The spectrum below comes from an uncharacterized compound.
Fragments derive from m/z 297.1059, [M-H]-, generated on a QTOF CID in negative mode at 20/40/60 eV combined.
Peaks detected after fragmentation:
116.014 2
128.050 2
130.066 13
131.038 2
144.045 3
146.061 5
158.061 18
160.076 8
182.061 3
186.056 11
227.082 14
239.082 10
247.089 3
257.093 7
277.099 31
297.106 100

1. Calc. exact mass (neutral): 298.1129
2. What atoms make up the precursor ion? C14H15F2N2O3-
3. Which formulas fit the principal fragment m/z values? 277.099 C14H14FN2O3-, 227.082 C13H11N2O2-, 186.056 C11H8NO2-, 158.061 C10H8NO-, 130.066 C9H8N-
4. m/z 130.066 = C9H8N-
5. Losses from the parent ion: FH (hydrogen fluoride) to 277.099
6. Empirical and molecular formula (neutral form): C14H16F2N2O3
7. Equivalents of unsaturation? 7
8. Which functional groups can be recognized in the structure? amide, lactam, alcohol, benzene ring
9. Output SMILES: CN1C(=O)CC(C(=O)NCC(F)(F)CO)c2ccccc21
